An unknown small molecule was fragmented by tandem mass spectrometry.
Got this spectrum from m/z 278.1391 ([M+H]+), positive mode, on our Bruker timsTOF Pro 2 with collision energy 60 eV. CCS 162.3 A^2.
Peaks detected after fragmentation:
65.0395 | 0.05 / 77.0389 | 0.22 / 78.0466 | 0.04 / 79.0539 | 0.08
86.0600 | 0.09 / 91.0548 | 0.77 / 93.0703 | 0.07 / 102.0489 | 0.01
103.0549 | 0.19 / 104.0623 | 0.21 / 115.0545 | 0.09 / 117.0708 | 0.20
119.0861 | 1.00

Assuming [M+H]+, what neutral mass results? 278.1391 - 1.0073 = 277.1318 Da.
Formula: C15H19NO4, +1.5 ppm, RDBE 7 (one of 15 candidates at 10 ppm).
Can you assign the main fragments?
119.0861 C9H11+, loss of C6H9NO4
117.0708 C9H9+, loss of C6H11NO4
115.0545 C9H7+, loss of C6H13NO4
104.0623 C8H8+, loss of C7H12NO4
103.0549 C8H7+, loss of C7H13NO4
91.0548 C7H7+, loss of C8H13NO4; benzyl/tropylium
77.0389 C6H5+, loss of C9H15NO4; phenyl
With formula C15H19NO4, the structure that explains the spectrum is Cc1ccc(C)c(CC(=O)N2CCOC(C(=O)O)C2)c1.
